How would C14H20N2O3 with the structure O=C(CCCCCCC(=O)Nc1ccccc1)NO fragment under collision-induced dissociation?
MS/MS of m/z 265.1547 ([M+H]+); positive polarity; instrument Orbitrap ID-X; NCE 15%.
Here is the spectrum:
232.133 100.0 (C14H18NO2+), 172.097 65.4 (C8H14NO3+), 94.065 18.7 (C6H8N+), 265.155 15.9 (C14H21N2O3+), 139.075 9.6 (C8H11O2+), 157.086 5.4 (C8H13O3+), 83.085 5.3 (C6H11+), 154.086 4.6 (C8H12NO2+), 55.054 3.2 (C4H7+), 144.102 2.0 (C7H14NO2+)
